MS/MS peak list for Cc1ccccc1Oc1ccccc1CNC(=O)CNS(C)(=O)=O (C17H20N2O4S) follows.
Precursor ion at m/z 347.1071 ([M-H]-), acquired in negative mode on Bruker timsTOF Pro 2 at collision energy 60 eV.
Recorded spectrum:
ProductMz    RA (%)       Ion
63.963       33           O2S-
78.973       16           HNO2S-
78.986       26           CH3O2S-
93.997       20           CH4NO2S-
106.066      100          C7H8N-
107.051      66           C7H7O-
163.088      22           C9H11N2O-
183.081      21
CCS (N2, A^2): 183.1
